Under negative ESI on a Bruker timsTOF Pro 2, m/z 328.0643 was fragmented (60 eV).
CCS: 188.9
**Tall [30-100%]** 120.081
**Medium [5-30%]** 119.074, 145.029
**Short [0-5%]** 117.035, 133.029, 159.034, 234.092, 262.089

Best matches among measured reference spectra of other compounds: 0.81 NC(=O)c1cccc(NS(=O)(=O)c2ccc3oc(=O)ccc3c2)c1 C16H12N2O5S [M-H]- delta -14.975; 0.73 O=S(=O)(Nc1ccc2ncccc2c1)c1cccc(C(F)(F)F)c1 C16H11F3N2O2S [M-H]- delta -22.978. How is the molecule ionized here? [M-H]-. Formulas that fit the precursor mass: C18H8FN5O (+0.9 ppm), C17H15NO4S (-1.8 ppm), C12H10F3N5O3 (-6.1 ppm), C12H12F5NO4 (+8.9 ppm); 75 CHNOPSFCl formulas within 10 ppm. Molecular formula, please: C17H15NO4S. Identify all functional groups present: aniline nitrogen, sulfonamide, benzene ring. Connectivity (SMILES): Cc1cc(C)cc(NS(=O)(=O)c2ccc3oc(=O)ccc3c2)c1.
